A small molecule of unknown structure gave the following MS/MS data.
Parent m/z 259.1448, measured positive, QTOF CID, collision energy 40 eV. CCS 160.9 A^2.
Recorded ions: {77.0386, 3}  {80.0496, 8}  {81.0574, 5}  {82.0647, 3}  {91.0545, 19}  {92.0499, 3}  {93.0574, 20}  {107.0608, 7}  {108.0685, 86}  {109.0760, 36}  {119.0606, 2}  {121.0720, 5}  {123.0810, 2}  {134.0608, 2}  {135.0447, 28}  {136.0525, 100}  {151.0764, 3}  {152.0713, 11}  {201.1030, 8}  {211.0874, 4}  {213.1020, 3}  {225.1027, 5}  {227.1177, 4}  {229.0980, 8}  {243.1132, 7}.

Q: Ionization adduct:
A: [M+H]+
Q: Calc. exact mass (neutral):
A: 258.1368
Q: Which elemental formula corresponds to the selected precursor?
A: C15H19N2O2+
Q: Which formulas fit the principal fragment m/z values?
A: 136.0525 C8H8O2+; 135.0447 C8H7O2+; 109.0760 C6H9N2+; 108.0685 C6H8N2+; 93.0574 C6H7N+
Q: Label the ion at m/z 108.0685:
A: C6H8N2+
Q: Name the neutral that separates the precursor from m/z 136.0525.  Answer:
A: C7H11N2
Q: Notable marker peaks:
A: 91.0545 = benzyl/tropylium
Q: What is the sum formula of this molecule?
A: C15H18N2O2
Q: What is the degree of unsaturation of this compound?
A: 8
Q: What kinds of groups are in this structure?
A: methoxy, aniline nitrogen, benzene ring, pyridine
Q: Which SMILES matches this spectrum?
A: c1ccc(CNc2cccnc2C)c(OC)c1OC
